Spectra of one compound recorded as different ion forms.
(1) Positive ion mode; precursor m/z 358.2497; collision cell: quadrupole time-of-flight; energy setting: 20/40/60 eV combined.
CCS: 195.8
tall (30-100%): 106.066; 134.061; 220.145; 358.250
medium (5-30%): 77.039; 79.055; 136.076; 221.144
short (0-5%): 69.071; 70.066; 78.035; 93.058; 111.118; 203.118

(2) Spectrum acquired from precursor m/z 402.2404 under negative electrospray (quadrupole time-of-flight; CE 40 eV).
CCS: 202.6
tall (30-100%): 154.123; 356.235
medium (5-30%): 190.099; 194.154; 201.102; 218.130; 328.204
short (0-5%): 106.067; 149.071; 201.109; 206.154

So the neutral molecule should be 357.2424 from 358.2497 as [M+H]+; 357.2422 from 402.2404 as [M+HCOO]-.
{"formula": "C21H31N3O2", "fragments": "from the [M+HCOO]- precursor, 356.235 C21H30N3O2-, 218.130 C12H16N3O-, 194.154 C12H20NO-, 190.099 C10H12N3O-, 154.123 C9H16NO-", "smiles": "CCc1cncc(C(=O)N2CCC(NC(=O)CC3CCCC(C)C3)C2)c1"}
